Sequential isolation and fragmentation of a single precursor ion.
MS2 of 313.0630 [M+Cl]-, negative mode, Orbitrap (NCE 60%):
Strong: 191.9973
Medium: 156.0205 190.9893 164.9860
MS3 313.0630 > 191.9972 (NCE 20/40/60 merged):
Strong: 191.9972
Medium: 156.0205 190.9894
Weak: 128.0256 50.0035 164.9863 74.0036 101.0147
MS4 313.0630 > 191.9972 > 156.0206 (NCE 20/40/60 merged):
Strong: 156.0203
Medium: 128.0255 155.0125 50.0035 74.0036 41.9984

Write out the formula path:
C13H15Cl2N4O- -(C5H12ClN)-> C8H3ClN3O- -(ClH)-> C8H2N3O-
Formula: C13H15ClN4O
Smiles: CN(CC1CC1)C(=O)Nc1ccc(Cl)c2cn[nH]c12
